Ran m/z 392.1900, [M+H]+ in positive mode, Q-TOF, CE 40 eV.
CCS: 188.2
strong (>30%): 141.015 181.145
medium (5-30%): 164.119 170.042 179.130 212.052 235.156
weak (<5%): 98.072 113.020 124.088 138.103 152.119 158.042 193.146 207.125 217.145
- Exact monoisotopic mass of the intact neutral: 391.1820
- Give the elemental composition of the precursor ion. C19H24F2N5O2+
- Give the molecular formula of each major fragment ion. 235.156 C12H19N4O+; 170.042 C8H6F2NO+; 141.015 C7H3F2O+
- Assignment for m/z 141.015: C7H3F2O+
- Single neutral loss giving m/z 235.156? C7H5F2NO
- Molecular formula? C19H23F2N5O2
- Number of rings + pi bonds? 10
- Detected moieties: amide; benzene ring; piperidine; aryl fluoride
- Proposed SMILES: CCc1nc(C2CCN(C(=O)CCNC(=O)c3ccc(F)cc3F)CC2)n[nH]1
- Annotated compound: N-{3-[4-(5-ethyl-1H-1,2,4-triazol-3-yl)piperidin-1-yl]-3-oxopropyl}-2,4-difluorobenzamide
